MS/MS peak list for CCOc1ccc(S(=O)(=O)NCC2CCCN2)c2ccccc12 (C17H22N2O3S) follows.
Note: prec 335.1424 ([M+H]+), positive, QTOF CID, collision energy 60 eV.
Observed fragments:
  115.055=100
  143.050=64
  159.044=46
  131.050=37
  103.055=21
  105.034=15
  70.066=9
  84.082=6
  77.040=5
  171.081=5
  89.040=4
